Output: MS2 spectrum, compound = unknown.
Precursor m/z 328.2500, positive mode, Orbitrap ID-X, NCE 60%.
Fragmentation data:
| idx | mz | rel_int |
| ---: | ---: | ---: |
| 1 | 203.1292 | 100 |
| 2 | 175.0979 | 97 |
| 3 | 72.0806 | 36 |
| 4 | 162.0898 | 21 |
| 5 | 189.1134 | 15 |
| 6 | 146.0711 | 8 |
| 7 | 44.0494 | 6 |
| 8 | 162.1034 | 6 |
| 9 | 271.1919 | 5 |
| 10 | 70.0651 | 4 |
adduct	[M+H]+
precursor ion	C19H30N5+
formula	C19H29N5
smiles	Cc1c(C)n(C2CCCC2)c2ncnc(N3CCCN(C)CC3)c12
